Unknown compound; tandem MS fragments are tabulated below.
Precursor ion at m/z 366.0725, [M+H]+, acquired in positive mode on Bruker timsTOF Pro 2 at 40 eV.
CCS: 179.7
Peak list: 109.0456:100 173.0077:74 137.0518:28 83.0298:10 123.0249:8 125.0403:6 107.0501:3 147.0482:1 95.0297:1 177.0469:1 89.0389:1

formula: C16H13F2N3O3S
smiles: Cc1ccc(F)c(S(=O)(=O)NCc2noc(-c3cccc(F)c3)n2)c1
name: 2-fluoro-N-{[5-(3-fluorophenyl)-1,2,4-oxadiazol-3-yl]methyl}-5-methylbenzene-1-sulfonamide
